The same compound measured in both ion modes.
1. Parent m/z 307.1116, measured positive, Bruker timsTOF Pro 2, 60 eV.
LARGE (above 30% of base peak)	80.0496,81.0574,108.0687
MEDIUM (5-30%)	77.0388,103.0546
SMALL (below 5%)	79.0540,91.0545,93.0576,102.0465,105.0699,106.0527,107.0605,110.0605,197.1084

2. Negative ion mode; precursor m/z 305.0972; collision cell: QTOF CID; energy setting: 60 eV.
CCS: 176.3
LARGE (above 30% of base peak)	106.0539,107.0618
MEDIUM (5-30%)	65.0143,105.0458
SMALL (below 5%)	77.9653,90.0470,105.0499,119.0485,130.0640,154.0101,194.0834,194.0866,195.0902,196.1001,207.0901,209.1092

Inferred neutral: 306.1043 from 307.1116 as [M+H]+, 306.1045 from 305.0972 as [M-H]-
Question: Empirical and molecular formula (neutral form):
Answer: C15H18N2O3S
Question: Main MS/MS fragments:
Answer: from the [M+H]+ precursor, 108.0687 C6H8N2+, 107.0605 C6H7N2+, 103.0546 C8H7+, 80.0496 C5H6N+, 77.0388 C6H5+
Question: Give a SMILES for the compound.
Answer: COCCc1ccc(S(=O)(=O)Nc2ccnc(C)c2)cc1
